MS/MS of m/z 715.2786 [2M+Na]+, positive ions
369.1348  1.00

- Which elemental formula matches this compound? C17H19FN4O3
- Instrument: Bruker timsTOF Pro 2
- Energy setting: 40 eV
- Collision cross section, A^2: 276.9
